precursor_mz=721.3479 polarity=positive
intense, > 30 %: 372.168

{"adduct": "[2M+Na]+", "formula": "C21H23N3O2", "precursor_ion": "C42H46N6NaO4+", "instrument": "Bruker timsTOF Pro 2", "collision_energy": "stepped 20/40/60 eV", "ccs": "267.5"}
